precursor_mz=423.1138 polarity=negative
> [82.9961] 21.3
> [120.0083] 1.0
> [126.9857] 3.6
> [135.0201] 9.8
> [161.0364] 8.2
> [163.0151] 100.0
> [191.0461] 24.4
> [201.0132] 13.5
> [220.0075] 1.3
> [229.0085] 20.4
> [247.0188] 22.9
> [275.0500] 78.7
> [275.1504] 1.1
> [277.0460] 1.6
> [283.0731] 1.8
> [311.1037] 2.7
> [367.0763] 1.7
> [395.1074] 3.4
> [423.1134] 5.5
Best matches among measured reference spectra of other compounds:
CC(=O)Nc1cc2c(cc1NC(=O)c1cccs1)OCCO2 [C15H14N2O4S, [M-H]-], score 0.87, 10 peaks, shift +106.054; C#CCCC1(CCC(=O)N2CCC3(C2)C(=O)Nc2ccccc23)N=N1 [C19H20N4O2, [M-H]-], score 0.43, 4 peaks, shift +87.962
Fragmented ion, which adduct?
[M-H]-
Formulas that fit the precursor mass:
C21H20N4O4S (+1.3 ppm), C17H30ClN2O2PS2 (+8.5 ppm), C13H28O13S (-9.4 ppm); 242 CHNOPSFCl formulas within 10 ppm
Formula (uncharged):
C21H20N4O4S
Major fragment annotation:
229.0085 C11H5N2O2S-; 201.0132 C10H5N2OS-; 191.0461 C9H7N2O3-; 161.0364 C8H5N2O2-; 82.9961 C4H3S-
Suggested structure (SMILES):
c1csc(C(=O)Nc2cc3c(cc2NC(=O)CCC2(CCC#C)N=N2)OCCO3)c1
Instrument:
Bruker timsTOF Pro 2
CE:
stepped 20/40/60 eV
CCS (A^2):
202.5
